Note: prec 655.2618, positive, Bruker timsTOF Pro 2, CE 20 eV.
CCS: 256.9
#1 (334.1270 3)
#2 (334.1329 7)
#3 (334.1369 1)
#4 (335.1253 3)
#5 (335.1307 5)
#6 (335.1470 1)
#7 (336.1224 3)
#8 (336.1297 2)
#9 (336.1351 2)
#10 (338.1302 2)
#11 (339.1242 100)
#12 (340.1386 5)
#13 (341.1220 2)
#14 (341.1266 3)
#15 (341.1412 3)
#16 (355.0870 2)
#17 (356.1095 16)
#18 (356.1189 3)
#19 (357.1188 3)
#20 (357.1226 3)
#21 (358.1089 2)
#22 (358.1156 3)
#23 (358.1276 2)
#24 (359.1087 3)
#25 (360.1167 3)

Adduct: [2M+Na]+
Elemental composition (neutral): C16H20N4OS
